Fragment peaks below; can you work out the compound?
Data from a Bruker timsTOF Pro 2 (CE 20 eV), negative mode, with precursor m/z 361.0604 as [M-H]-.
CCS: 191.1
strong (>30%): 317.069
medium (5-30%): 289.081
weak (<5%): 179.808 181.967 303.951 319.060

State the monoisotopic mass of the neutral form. 362.0669
What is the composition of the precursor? C17H14ClN2O5-
Formula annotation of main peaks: 317.069 C16H14ClN2O3-
Interpret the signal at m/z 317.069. C16H14ClN2O3-
What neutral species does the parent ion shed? CO2 (carbon dioxide) to 317.069
Which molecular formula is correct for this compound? C17H15ClN2O5
double_bond_equivalents: 11
Which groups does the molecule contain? carboxylic acid; amide; lactam; benzene ring; furan; aryl chloride
Predicted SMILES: O=C(O)c1ccc(C(=O)NC2CCCN(c3ccccc3Cl)C2=O)o1
Any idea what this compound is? 5-{[1-(2-chlorophenyl)-2-oxopiperidin-3-yl]carbamoyl}furan-2-carboxylic acid
